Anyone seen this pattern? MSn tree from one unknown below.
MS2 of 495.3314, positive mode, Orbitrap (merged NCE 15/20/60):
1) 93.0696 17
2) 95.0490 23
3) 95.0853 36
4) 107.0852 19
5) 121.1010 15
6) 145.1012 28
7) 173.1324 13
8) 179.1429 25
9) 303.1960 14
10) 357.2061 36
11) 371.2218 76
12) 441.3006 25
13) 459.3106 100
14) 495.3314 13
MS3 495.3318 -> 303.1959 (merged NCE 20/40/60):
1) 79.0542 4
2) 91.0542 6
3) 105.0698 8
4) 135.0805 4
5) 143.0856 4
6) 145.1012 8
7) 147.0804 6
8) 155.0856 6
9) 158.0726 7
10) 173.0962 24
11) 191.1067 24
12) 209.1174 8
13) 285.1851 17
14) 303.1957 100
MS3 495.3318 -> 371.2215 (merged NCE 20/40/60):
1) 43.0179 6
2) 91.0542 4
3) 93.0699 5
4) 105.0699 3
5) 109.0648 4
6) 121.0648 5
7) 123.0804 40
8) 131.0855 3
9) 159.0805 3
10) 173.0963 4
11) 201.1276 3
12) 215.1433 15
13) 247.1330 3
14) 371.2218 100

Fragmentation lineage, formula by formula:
C28H47O7+ -(C9H20O4)-> C19H27O3+
C28H47O7+ -(C5H16O3)-> C23H31O4+
- What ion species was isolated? [M+H]+
- Identify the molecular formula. C28H46O7
- Classify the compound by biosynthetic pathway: Terpenoids > Steroids
- SMILES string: CC(CC(O)C(C)(O)C1CCC2(O)C3=CC(=O)C4CC(O)C(O)CC4(C)C3CCC12C)C(C)(C)O
- Known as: Makisteron-A
- Natural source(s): Taxus cuspidata, Rhaponticum carthamoides, Tinospora hainanensis, Tinospora cordifolia, among others
